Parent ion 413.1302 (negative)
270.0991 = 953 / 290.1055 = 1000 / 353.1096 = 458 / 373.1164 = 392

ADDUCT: [M-H]-
NEUTRAL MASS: 414.1378
FORMULA: C17H20F6N2O3
NAME: flecainide
SMILES: O=C(NCC1CCCCN1)c1cc(OCC(F)(F)F)ccc1OCC(F)(F)F
INSTRUMENT: Orbitrap ID-X
COLLISION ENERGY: 15% (normalized)
